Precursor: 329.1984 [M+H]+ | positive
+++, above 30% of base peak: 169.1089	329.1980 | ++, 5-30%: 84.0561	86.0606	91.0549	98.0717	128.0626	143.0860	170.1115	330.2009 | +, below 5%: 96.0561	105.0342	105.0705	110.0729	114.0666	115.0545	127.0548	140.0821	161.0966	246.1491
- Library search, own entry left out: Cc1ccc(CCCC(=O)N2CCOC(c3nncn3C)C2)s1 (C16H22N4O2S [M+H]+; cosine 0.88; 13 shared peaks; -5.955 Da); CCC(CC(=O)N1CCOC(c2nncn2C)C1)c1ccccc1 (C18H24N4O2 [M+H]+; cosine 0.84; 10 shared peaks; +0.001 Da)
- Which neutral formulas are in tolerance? C16H29N2O3P (-1.4 ppm), C18H24N4O2 (+3.6 ppm), C15H28ClF3N2 (+5.5 ppm), C10H28N6O4S (+5.6 ppm); 27 CHNOPSFCl formulas within 10 ppm
- Which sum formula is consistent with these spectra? C18H24N4O2
- Substructure-indicative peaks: 91.0549 = benzyl/tropylium
- Structural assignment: C(CC(=O)N1CCOC(c2nncn2C)C1)C(C)c1ccccc1
- Instrument: Bruker timsTOF Pro 2
- Collision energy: stepped 20/40/60 eV
- CCS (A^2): 174.0
